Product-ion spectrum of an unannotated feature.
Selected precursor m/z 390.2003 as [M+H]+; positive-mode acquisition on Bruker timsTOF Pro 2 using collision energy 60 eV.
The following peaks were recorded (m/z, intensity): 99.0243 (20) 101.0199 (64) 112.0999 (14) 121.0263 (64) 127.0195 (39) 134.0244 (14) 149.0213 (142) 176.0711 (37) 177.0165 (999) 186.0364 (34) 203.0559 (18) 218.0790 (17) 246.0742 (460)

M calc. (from [M+H]+): 390.2003 - 1.0073 = 389.1930 Da
Elemental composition C18H26F3N3O3 (+1.0 ppm, RDBE 6), picked from 76 formulas within 10 ppm.
Taking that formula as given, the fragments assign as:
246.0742 C11H11F3NO2+, loss of C7H16N2O
177.0165 C7H4F3O2+, loss of C11H23N3O
149.0213 C6H4F3O+, loss of C12H23N3O2
121.0263 C5H4F3+, loss of C13H23N3O3
101.0199 C5H3F2+, loss of C13H24FN3O3
Each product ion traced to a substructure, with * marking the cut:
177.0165 *C(=O)c1cc(C)oc1C(F)(F)F
149.0213 *c1cc(C)oc1C(F)(F)F
Identity: N,N-diethyl-2-{4-[5-methyl-2-(trifluoromethyl)furan-3-carbonyl]-1,4-diazepan-1-yl}acetamide, C18H26F3N3O3, structure CCN(CC)C(=O)CN1CCCN(C(=O)c2cc(C)oc2C(F)(F)F)CC1.
